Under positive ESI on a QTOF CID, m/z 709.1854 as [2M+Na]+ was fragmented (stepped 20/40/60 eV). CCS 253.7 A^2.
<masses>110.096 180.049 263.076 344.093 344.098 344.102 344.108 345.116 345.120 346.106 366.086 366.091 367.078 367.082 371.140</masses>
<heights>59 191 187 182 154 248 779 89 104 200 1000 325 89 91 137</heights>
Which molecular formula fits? C17H14FN3O4. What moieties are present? amide; benzene ring; aryl fluoride. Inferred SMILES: CC(=O)Nc1cc(C(=O)Nc2ccc3c(c2)oc(=O)n3C)ccc1F.
